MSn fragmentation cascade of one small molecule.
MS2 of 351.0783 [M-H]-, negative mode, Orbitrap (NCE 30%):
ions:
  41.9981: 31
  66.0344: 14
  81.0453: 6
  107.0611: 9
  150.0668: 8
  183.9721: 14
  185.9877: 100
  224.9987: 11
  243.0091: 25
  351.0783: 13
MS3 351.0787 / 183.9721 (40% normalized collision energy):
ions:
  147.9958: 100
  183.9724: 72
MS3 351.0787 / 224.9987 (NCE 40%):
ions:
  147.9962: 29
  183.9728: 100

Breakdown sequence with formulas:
C16H17Cl2N4O-, minus C8H13N3O gives C8H4Cl2N-
C16H17Cl2N4O-, minus C6H10N2O gives C10H7Cl2N2-
FORMULA: C16H18Cl2N4O
SMILES: Cc1cc(C(=O)N2CCCN(c3ccc(Cl)c(Cl)c3)CC2)n[nH]1
